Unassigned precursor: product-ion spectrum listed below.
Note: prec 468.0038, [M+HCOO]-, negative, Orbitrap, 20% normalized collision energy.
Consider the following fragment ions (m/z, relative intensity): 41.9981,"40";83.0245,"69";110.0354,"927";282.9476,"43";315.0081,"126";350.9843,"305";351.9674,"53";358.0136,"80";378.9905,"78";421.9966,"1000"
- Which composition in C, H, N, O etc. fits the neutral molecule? C17H12Cl3N5O2
- SMILES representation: NC(=O)c1nnn(Cc2cc(Cl)c(C(=O)c3ccc(Cl)cc3)c(Cl)c2)c1N
- Give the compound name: Carboxyamidotriazole
